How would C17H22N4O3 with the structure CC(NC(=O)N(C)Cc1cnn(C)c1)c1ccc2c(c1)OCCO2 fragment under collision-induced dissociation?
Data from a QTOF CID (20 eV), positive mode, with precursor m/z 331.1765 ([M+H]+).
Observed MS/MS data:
peaks:
- mz: 83.0600
  intensity: 18
- mz: 95.0600
  intensity: 17
- mz: 149.0599
  intensity: 8
- mz: 152.0829
  intensity: 3
- mz: 163.0757
  intensity: 100
- mz: 269.1265
  intensity: 54
Ion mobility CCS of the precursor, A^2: 178.3
